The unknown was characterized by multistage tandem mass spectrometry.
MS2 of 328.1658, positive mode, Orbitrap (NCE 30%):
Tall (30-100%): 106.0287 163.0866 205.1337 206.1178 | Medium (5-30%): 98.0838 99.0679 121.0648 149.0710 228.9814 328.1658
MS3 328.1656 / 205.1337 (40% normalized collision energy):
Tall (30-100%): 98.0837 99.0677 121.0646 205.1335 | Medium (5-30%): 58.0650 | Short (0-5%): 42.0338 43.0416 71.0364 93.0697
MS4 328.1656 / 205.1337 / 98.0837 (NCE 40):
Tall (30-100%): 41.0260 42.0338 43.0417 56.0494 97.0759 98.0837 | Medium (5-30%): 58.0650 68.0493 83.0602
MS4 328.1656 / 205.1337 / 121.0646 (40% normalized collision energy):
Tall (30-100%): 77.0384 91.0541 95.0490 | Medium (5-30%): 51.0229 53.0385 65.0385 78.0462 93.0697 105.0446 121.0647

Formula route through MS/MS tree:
C18H22N3O3+, minus C6H5NO2 gives C12H17N2O+, minus C7H7O gives C5H10N2+
C18H22N3O3+, minus C6H5NO2 gives C12H17N2O+, minus C4H8N2 gives C8H9O+
ADDUCT: [M+H]+
FORMULA: C18H21N3O3
SMILES: Cc1ccc(OCC(=O)NCCCNC(=O)c2cccnc2)cc1
NAME: N-[3-(2-p-Tolyloxy-acetylamino)-propyl]-nicotinamide
